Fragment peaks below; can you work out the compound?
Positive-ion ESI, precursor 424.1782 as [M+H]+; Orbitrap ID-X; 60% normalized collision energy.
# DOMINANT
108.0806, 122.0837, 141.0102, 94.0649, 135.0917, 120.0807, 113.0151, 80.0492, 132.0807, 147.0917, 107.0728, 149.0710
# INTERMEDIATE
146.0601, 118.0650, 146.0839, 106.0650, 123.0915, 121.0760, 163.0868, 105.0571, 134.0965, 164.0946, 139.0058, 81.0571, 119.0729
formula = C24H26ClN3O2
groups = amide, tertiary amine, benzene ring, aryl chloride
smiles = C(CNC(=O)COc1ccc(Cl)cc1)(c1cccn1C)N1CCc2ccccc2C1
